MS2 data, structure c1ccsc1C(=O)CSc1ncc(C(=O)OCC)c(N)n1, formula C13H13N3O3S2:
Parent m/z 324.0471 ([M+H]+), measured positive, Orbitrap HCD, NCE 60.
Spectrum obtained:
95.0236=14,97.0103=22 C5H5S+,107.0236=5 C5H3N2O+,110.9896=100 C5H3OS+,111.0006=27 C4H3N2S+,125.0342=10,166.0069=15 C6H4N3OS+,184.0175=36 C6H6N3O2S+
